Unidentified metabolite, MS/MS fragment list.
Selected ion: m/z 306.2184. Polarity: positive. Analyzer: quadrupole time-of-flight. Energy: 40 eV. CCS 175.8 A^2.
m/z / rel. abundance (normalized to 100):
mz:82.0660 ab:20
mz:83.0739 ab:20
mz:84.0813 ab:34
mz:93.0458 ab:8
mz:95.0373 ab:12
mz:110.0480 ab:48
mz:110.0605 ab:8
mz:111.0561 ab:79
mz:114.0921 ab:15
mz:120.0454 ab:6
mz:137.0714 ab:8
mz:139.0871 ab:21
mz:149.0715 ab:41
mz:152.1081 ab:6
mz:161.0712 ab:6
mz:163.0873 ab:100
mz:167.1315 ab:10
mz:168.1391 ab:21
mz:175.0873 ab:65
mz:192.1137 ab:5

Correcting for [M+H]+, the parent compound comes out at 306.2184 - 1.0073 = 305.2111 Da.
The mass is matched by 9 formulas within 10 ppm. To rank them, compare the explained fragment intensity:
C17H27N3O2 +2.6 ppm, 100%
C10H24FN9O +7.7 ppm, 56%
C12H28ClN7 +5.4 ppm, 49%
C10H27N9S +0.4 ppm, 26%
Selected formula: C17H27N3O2 (error +2.6 ppm, RDBE 6).
Taking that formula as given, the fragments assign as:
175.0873 C10H11N2O+, loss of C7H17NO
168.1391 C10H18NO+, loss of C7H10N2O
163.0873 C9H11N2O+, loss of C8H17NO
149.0715 C8H9N2O+, loss of C9H19NO
139.0871 C7H11N2O+, loss of C10H17NO
111.0561 C5H7N2O+, loss of C12H21NO
110.0480 C5H6N2O+, loss of C12H22NO
84.0813 C5H10N+, loss of C12H18N2O2; tetrahydropyridinium (piperidine type)
82.0660 C5H8N+, loss of C12H20N2O2
It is 1-{4-[(2-ethoxypyridin-3-yl)amino]piperidin-1-yl}-2,2-dimethylpropan-1-one, C17H27N3O2; SMILES string CCOc1ncccc1NC1CCN(C(=O)C(C)(C)C)CC1.
